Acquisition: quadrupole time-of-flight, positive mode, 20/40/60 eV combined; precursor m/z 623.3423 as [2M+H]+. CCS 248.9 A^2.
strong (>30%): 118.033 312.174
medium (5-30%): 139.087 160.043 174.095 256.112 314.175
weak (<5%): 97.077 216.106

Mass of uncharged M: 311.1667. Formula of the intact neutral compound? C15H25N3O2S. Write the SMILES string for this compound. Cc1n[nH]c(C)c1C1COCCN1C(=O)CSC(C)(C)C.
